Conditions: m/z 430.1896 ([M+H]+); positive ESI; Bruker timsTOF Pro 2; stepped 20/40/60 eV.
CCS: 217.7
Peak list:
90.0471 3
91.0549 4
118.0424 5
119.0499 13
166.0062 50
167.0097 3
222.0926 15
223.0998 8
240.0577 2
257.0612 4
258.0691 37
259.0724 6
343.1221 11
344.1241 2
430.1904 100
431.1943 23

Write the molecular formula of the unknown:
C23H28ClN3O3
Output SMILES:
O=C(Nc1ccc(Cl)c(CN2CCOCC2)c1)c1cccc(CN2CCOCC2)c1
